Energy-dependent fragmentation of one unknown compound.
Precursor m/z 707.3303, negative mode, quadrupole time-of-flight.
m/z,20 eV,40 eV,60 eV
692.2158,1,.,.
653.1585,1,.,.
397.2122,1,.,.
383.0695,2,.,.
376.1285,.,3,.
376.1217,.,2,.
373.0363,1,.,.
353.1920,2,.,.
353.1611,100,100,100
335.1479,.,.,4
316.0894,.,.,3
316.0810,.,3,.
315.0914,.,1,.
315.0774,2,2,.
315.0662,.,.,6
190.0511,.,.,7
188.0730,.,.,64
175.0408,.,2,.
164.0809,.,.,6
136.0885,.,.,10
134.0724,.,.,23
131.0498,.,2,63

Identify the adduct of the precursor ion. [2M-H]-
Key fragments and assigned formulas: 353.1611 C19H21N4O3-, 188.0730 C11H10NO2-, 136.0885 C7H10N3-, 134.0724 C7H8N3-, 131.0498 C9H7O-
Neutral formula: C19H22N4O3
Resolved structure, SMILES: Cc1n[nH]c(C2CCOC2CN(C)C(=O)c2oc3ccccc3c2C)n1
